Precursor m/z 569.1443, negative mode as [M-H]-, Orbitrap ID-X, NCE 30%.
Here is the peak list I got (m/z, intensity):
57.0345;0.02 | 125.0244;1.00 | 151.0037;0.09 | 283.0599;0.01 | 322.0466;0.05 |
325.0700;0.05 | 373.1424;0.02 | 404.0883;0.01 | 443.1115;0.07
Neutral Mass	570.1526
Fragments	443.1115 C26H19O7-, 325.0700 C18H13O6-, 322.0466 C18H10O6-, 125.0244 C6H5O3-
Formula	C32H26O10
Smiles	COc1ccc(C2Oc3cc(O)cc(O)c3C(=O)C2C2C(=O)c3c(O)cc(O)cc3OC2c2ccc(OC)cc2)cc1
Name	(-)-CHAMAEJASMENIN B
Reported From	Stellera chamaejasme, Wikstroemia sikokiana, Wikstroemia indica
